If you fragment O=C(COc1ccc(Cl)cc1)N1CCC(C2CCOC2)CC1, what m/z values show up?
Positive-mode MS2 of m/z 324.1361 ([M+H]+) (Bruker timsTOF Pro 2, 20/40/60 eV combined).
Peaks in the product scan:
- Strong (above 30% of base peak): 324.1368 [C17H23ClNO3+]
- Medium (5-30%): 112.0762 [C6H10NO+], 126.0920 [C7H12NO+], 141.0110 [C7H6ClO+], 154.1233 [C9H16NO+], 156.1392 [C9H18NO+], 168.1391 [C10H18NO+], 296.1425 [C16H23ClNO2+]
- Weak (below 5%): 82.0662 [C5H8N+], 111.0000 [C6H4Cl+], 112.1124 [C7H14N+], 124.0765 [C7H10NO+]
Collision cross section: 184.0
